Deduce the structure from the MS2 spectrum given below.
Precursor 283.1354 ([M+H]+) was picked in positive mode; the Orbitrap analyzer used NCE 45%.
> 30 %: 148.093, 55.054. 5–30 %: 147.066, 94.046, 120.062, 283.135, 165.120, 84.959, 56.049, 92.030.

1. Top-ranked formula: C13H16F2N4O
2. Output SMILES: N#Cc1ccc(C(=O)NC2CCN(CC(F)F)CC2)[nH]1
